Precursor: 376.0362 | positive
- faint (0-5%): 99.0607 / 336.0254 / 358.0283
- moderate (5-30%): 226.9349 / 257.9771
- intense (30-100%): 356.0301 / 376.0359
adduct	[M+H]+
formula	C15H16BrF2NO3
rdbe	7
smiles	c1c(Br)cc(C(=O)N(C)C2CCC(F)(F)CC2)cc1C(=O)O
instrument	Bruker timsTOF Pro 2
collision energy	20 eV
ccs	179.2
